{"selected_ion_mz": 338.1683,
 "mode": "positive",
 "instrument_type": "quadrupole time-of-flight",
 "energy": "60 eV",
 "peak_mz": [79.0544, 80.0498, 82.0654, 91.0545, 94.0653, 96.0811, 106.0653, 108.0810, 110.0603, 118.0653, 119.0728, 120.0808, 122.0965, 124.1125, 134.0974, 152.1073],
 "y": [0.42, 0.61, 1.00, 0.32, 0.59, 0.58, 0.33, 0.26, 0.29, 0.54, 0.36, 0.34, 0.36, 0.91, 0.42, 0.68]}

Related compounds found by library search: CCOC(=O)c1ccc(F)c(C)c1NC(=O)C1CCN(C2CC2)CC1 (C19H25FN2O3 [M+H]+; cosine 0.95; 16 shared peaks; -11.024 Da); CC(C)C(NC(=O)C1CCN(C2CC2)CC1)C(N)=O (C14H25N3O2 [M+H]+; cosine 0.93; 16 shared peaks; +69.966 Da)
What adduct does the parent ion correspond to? [M+H]+
Based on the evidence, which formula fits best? C17H21F2N3O2
Which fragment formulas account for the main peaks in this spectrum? 152.1073 C9H14NO+, 124.1125 C8H14N+, 94.0653 C6H8N+, 82.0654 C5H8N+, 80.0498 C5H6N+
From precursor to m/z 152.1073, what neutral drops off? C8H8F2N2O
Report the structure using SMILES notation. CC(=O)Nc1cc(F)c(F)cc1NC(=O)C1CCN(C2CC2)CC1
Identify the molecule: 1-cyclopropyl-N-(2-acetamido-4,5-difluorophenyl)piperidine-4-carboxamide
